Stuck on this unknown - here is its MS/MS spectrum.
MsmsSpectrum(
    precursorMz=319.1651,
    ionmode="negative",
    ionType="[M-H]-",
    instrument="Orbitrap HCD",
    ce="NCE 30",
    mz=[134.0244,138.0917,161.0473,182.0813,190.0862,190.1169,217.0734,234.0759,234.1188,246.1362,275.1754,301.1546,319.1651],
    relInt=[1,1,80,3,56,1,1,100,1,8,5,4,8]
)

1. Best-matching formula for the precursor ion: C17H23N2O4-
2. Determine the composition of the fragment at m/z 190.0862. C11H12NO2-
3. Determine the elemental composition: C17H24N2O4
4. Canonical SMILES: CCOc1ccc(NC(=O)CC(C(=O)O)N2CCCCC2)cc1
